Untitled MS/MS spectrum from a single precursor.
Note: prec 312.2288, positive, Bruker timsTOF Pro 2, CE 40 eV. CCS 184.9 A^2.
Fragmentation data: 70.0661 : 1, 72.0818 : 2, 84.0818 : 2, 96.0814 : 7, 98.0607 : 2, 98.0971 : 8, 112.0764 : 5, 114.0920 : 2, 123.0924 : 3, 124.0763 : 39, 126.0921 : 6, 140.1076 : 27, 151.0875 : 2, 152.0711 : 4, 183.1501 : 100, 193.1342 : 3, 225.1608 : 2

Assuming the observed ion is [M+H]+, M is 312.2288 - 1.0073 = 311.2215 Da.
The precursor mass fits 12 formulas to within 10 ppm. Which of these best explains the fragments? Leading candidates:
C16H29N3O3 +2.0 ppm, 97%
C10H30N7O2P +5.3 ppm, 7%
C14H26FN7 -5.9 ppm, 8%
C9H26FN9O2 +7.0 ppm, 7%
For C16H29N3O3, m/z 183.1501 corresponds to C10H19N2O+; C14H26FN7 offers no such fragment.
Since C16H29N3O3 explains more fragment intensity than any rival, it was chosen (+2.0 ppm, RDBE 4).
Given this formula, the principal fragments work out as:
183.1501 C10H19N2O+, loss of C6H11NO2
140.1076 C8H14NO+, loss of C8H16N2O2
124.0763 C7H10NO+, loss of C9H20N2O2
98.0971 C6H12N+, loss of C10H18N2O3
96.0814 C6H10N+, loss of C10H20N2O3
With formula C16H29N3O3, the structure that explains the spectrum is CCCNC(=O)C1CCCN(CC(=O)NC2CCOCC2)C1.
Isomers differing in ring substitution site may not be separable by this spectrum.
